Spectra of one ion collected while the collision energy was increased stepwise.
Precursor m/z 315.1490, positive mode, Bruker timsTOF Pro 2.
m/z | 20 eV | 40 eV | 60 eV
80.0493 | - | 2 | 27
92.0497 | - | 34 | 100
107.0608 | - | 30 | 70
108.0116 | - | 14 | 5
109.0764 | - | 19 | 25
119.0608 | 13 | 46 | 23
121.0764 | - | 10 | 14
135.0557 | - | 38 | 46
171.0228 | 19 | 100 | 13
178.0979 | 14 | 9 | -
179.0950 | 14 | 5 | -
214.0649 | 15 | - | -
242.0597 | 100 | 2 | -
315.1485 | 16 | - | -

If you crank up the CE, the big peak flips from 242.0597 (C9H12N3O3S+) to 92.0497 (C6H6N+).
What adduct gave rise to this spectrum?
[M+H]+
Main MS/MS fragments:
242.0597 C9H12N3O3S+; 214.0649 C8H12N3O2S+; 178.0979 C9H12N3O+; 171.0228 C6H7N2O2S+; 135.0557 C7H7N2O+; 121.0764 C7H9N2+; 119.0608 C7H7N2+; 109.0764 C6H9N2+
Proposed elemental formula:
C13H22N4O3S
Identify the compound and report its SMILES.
CCN(CC)S(=O)(=O)N(C)CC(=O)Nc1ccc(C)cn1
So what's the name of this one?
2-[(diethylsulfamoyl)(methyl)amino]-N-(5-methylpyridin-2-yl)acetamide
